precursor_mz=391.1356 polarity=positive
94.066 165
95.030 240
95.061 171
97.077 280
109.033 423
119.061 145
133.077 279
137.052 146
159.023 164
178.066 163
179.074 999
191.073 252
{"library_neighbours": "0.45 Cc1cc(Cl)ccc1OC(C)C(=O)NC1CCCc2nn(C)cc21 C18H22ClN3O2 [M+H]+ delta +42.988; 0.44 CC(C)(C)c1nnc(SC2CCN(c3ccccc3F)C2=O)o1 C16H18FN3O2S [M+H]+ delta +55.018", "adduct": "[M+H]+", "formula": "C17H19FN6O2S", "fragments": "179.074 C8H8FN4+, 119.061 C7H7N2+, 97.077 C5H9N2+, 95.061 C5H7N2+, 95.030 C6H4F+", "groups": "sulfonamide; benzene ring; imidazole; aryl fluoride", "smiles": "CCc1nc(S(=O)(=O)Nc2ncn(-c3ccc(F)cc3)n2)cn1CC1CC1", "name": "1-(cyclopropylmethyl)-2-ethyl-N-[1-(4-fluorophenyl)-1H-1,2,4-triazol-3-yl]-1H-imidazole-4-sulfonamide", "instrument": "Bruker timsTOF Pro 2", "collision_energy": "60 eV", "ccs": "196.0"}
